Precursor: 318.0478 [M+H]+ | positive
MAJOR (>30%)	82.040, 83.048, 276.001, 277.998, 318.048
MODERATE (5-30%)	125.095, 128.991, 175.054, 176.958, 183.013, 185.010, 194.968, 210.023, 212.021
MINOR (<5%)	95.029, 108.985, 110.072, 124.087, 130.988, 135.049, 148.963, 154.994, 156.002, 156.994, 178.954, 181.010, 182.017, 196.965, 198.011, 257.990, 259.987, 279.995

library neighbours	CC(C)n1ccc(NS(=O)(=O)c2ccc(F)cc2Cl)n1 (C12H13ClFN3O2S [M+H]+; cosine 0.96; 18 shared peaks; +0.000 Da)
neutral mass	317.0401
formula	C12H13ClFN3O2S
precursor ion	C12H14ClFN3O2S+
fragments	276.001 C9H8ClFN3O2S+, 257.990 C9H6ClFN3OS+, 194.968 C6H5ClFO2S+, 176.958 C6H3ClFOS+, 148.963 C5H3ClFS+, 124.087 C6H10N3+, 110.072 C5H8N3+, 82.040 C3H4N3+
rdbe	7
smiles	CC(C)n1ccc(NS(=O)(=O)c2cccc(Cl)c2F)n1
instrument	Bruker timsTOF Pro 2
collision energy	stepped 20/40/60 eV
ccs	164.6
